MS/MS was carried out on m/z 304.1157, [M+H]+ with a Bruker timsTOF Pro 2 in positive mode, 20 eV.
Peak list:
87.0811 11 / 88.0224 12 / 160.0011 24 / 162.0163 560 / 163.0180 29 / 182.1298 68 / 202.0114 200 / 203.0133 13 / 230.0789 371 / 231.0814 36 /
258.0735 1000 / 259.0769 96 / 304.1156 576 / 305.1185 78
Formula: C12H21N3O2S2
Smiles: CCOC(=O)C(Sc1nnc(N(C)C)s1)C(C)(C)C
